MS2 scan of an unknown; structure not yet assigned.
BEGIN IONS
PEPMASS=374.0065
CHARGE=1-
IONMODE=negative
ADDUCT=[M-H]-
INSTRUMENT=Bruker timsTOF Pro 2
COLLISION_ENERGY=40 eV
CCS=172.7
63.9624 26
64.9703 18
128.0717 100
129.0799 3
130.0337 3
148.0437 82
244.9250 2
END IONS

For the [M-H]- case the neutral comes to 374.0065 + 1.0073 = 375.0138 Da.
Elemental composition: C14H18BrNO4S, -0.6 ppm, RDBE 6.
Key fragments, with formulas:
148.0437 C5H10NO2S-, loss of C9H7BrO2
130.0337 C5H8NOS-, loss of C9H9BrO3
128.0717 C6H10NO2-, loss of C8H7BrO2S
64.9703 HO2S-, loss of C14H16BrNO2
63.9624 O2S-, loss of C14H17BrNO2
Give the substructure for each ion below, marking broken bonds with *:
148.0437 *C1CCCN(S(*)(=O)=O)C1
128.0717 *N1CCCC(C(=O)O)C1
Everything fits O=C(O)C1CCCN(S(=O)(=O)CCc2ccccc2Br)C1, a C14H18BrNO4S molecule.
